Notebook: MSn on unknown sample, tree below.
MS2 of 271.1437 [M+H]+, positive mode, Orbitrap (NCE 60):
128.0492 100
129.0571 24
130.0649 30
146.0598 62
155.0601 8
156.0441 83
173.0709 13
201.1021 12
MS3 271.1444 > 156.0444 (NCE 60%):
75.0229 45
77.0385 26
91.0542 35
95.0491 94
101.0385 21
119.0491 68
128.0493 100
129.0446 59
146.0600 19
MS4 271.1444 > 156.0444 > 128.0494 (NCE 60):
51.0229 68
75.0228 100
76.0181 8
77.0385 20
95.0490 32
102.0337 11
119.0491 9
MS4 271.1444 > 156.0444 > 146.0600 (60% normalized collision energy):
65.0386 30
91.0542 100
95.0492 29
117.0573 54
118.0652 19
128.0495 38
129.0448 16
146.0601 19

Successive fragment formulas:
C16H19N2O2+ -(C6H13NO)-> C10H6NO+ -(CO)-> C9H6N+
Which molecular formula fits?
C16H18N2O2
Top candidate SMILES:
CCN(C(=O)c1ccc2cccnc2c1)C1CCOC1
